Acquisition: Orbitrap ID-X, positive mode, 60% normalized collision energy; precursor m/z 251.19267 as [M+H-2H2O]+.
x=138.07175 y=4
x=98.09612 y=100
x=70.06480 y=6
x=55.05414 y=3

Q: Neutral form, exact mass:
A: 286.2064
Q: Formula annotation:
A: C13H27BN2O4
Q: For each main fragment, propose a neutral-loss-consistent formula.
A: 138.07175 C6H9BNO2+; 98.09612 C6H12N+; 70.06480 C4H8N+; 55.05414 C4H7+
Q: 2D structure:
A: C1CCCN(CCC(N)(CCCCB(O)O)C(=O)O)C1
Q: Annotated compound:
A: Arginase inhibitor 1
